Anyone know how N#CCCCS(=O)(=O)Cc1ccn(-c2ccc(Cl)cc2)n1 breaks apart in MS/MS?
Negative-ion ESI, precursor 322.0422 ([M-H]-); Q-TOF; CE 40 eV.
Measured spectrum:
191.0372 (0.218)(C10H8ClN2-) 153.0671 (0.103) 150.0114 (1.000) 117.9972 (0.548) 102.9735 (0.081) 78.9862 (0.404)(CH3O2S-) 77.9779 (0.210)(CH2O2S-) 63.9626 (0.082)(O2S-)
